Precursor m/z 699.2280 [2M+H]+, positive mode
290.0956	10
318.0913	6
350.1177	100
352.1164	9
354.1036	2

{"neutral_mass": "349.1096", "formula": "C16H19N3O4S", "smiles": "COC(=O)C1CCc2nnc(-c3cccc(S(C)(=O)=O)c3)n2CC1", "instrument": "Bruker timsTOF Pro 2", "collision_energy": "60 eV", "ccs": "258.2"}
